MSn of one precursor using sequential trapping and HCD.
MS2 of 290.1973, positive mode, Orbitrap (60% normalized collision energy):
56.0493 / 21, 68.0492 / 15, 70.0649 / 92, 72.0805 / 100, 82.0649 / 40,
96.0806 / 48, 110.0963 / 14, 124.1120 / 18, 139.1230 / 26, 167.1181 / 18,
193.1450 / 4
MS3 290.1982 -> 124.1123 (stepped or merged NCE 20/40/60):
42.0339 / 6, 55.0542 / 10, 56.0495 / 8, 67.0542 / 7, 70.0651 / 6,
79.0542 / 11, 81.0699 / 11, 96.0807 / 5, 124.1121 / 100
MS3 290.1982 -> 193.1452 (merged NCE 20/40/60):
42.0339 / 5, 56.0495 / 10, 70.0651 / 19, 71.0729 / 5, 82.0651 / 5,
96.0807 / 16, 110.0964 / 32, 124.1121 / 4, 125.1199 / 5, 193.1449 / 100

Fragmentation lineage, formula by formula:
C15H24N5O+ -(C7H10N4O)-> C8H14N+
C15H24N5O+ -(C5H7NO)-> C10H17N4+
{"adduct": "[M+H]+", "formula": "C15H23N5O", "smiles": "O=C1C(N2CCCC(Cn3ccnn3)C2)CCN1C1CC1"}
